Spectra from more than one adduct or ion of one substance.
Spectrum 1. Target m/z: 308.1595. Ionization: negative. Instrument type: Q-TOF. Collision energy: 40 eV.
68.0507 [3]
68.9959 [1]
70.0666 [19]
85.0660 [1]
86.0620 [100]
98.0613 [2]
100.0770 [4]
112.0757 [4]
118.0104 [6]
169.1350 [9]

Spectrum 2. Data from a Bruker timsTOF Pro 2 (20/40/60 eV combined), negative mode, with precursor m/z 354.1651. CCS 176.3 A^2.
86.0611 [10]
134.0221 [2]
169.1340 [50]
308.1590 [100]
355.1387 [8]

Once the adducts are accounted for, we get 309.1668 from 308.1595 as [M-H]-, 309.1669 from 354.1651 as [M+HCOO]-.
formula: C13H22F3N3O2
fragments: from the [M+HCOO]- precursor, 308.1590 C13H21F3N3O2-, 169.1340 C9H17N2O-, 86.0611 C4H8NO-
name: 4-(2-methylpropanoyl)-N-(1,1,1-trifluoropropan-2-yl)-1,4-diazepane-1-carboxamide
smiles: FC(F)(F)C(C)NC(=O)N1CCCN(C(=O)C(C)C)CC1
